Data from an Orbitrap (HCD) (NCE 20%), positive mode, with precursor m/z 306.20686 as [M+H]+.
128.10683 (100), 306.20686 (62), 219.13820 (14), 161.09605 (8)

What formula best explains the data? C18H27NO3. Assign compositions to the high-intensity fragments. 219.13820 C14H19O2+, 161.09605 C11H13O+, 128.10683 C7H14NO+. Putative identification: 1-(morpholin-4-yl)propan-2-yl 4-tert-butylbenzoate. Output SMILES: CC(CN1CCOCC1)OC(=O)c1ccc(C(C)(C)C)cc1.
